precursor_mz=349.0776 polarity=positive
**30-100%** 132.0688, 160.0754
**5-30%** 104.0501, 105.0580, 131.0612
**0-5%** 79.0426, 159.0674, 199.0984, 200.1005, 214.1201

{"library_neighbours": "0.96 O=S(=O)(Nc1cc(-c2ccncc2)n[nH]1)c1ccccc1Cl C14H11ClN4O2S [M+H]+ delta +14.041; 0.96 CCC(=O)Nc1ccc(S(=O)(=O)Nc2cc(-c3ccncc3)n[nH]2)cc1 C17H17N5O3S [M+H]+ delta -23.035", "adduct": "[M+H]+", "candidate_formulas": "C15H10F6N2O (+1.7 ppm), C14H18ClFN2O3S (-2.1 ppm), C15H13FN4O3S (+3.1 ppm), C15H13F5N2S (-4.7 ppm), C18H12N4O2S (+6.4 ppm); 115 CHNOPSFCl formulas within 10 ppm", "formula": "C15H13FN4O3S", "groups": "methoxy; sulfonamide; benzene ring; pyridine; pyrazole; aryl fluoride", "smiles": "Fc1cc(S(=O)(=O)Nc2cc(-c3ccncc3)n[nH]2)ccc1OC", "instrument": "Bruker timsTOF Pro 2", "collision_energy": "40 eV", "ccs": "185.8"}
